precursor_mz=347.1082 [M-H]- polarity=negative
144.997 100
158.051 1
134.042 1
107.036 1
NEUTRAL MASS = 348.1153
FORMULA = C17H18ClFN4O
RDBE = 10
GROUPS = amide; pyridine; piperidine; aryl fluoride; aryl chloride
SMILES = O=C(NCc1cccnc1)C1CCN(c2ncc(Cl)cc2F)CC1
INSTRUMENT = Bruker timsTOF Pro 2
COLLISION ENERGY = 40 eV
CCS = 186.6
